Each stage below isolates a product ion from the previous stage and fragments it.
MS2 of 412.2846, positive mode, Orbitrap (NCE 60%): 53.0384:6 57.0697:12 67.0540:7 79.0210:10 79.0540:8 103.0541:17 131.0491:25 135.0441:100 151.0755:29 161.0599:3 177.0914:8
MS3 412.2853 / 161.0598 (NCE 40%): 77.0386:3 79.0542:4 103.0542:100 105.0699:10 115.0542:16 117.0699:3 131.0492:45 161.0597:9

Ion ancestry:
C26H38NO3+, minus C16H29NO gives C10H9O2+
adduct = [M+H]+
formula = C26H37NO3
class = Organoheterocyclic compounds / Benzodioxoles
smiles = CC(C)CNC(=O)C=CC=CCCCCCCCCC=Cc1ccc2c(c1)OCO2
name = Brachystamide b
main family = Piperaceae
